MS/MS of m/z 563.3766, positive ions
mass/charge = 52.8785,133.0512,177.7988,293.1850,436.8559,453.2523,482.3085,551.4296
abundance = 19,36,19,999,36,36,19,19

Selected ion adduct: [2M+Na]+. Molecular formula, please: C14H26N2O3. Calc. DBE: 3. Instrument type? Bruker timsTOF Pro 2. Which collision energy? 60 eV. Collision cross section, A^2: 228.1.
